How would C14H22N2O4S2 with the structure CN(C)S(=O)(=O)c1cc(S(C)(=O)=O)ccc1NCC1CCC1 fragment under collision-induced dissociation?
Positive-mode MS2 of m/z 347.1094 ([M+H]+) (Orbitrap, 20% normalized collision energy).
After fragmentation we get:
347.1089:3 C14H23N2O4S2+
279.0469:100 C9H15N2O4S2+
269.0414:3 C11H13N2O2S2+
251.9995:43
186.0221:3
170.0272:9 C7H8NO2S+
69.0697:12 C5H9+
46.0651:61 C2H8N+
44.0495:14 C2H6N+
